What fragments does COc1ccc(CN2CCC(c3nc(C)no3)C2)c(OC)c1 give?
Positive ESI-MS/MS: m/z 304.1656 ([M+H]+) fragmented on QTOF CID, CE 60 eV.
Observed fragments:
Ion m/z,INTENSITY,annotation
77.040,24,C6H5+
78.047,22,C6H6+
91.055,69,C7H7+
106.042,11,
108.057,3,C5H6N3+
121.065,100,C8H9O+
151.076,7,C9H11O2+
